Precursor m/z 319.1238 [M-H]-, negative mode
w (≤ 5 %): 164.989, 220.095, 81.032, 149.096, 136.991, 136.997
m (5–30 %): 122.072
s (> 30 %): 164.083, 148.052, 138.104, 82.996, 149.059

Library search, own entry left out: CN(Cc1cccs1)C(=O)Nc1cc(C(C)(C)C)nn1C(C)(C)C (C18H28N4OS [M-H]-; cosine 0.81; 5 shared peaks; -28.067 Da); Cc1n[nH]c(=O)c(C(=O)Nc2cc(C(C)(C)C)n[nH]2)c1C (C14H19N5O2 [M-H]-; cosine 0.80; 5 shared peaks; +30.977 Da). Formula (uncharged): C15H20N4O2S. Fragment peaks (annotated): 164.083 C8H10N3O-; 148.052 C7H6N3O-; 138.104 C7H12N3-; 122.072 C6H8N3-; 82.996 C4H3S-. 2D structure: CN(CC(=O)Nc1cc(C(C)(C)C)n[nH]1)C(=O)c1cccs1. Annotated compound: N-(3-tert-butyl-1H-pyrazol-5-yl)-2-[N-methyl-1-(thiophen-2-yl)formamido]acetamide. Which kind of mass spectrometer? Bruker timsTOF Pro 2. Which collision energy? 60 eV. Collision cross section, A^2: 183.7.
